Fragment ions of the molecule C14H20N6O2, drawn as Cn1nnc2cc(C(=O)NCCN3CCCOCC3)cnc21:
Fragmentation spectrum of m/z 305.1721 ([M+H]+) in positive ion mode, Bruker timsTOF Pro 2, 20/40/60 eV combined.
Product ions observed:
- Intense [> 30 %]: 305.173 / 204.089 / 176.082 / 133.040
- Moderate [5–30 %]: 161.059 / 106.029 / 105.045 / 102.092
Collision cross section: 177.1
